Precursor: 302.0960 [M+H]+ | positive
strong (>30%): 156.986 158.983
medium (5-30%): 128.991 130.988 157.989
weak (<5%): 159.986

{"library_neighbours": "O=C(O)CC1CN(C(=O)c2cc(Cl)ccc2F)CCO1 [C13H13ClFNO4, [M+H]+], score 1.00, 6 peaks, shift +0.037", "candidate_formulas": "C7H17ClFN7OS (-0.2 ppm), C14H17ClFNO3 (+2.1 ppm), C10H15F4N3OS (+5.1 ppm), C7H14ClF2N7O2 (+7.2 ppm), C11H11N9S (+9.7 ppm); 45 CHNOPSFCl formulas within 10 ppm", "formula": "C14H17ClFNO3", "fragments": "156.986 C7H3ClFO+, 128.991 C6H3ClF+", "smiles": "COC(=O)C(CC(C)C)NC(=O)c1ccc(F)cc1Cl", "instrument": "Bruker timsTOF Pro 2", "collision_energy": "40 eV", "ccs": "163.0"}
